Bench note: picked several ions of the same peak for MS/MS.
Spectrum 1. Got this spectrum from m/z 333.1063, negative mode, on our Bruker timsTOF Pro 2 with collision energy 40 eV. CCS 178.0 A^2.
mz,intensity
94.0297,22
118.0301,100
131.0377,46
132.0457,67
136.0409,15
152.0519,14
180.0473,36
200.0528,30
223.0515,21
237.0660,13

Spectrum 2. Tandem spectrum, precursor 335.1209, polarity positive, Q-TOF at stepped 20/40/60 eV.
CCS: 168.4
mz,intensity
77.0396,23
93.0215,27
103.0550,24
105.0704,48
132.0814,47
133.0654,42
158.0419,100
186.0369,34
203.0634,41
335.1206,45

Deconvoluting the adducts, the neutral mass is 334.1136 from 333.1063 as [M-H]-; 334.1136 from 335.1209 as [M+H]+.
FORMULA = C17H16F2N2O3
FRAGMENTS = from the [M+H]+ precursor, 203.0634 C8H9F2N2O2+; 186.0369 C8H6F2NO2+; 158.0419 C7H6F2NO+; 105.0704 C8H9+
SMILES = O=C(NC1(c2ccccc2)COC1)c1cccc(OCC(F)F)n1
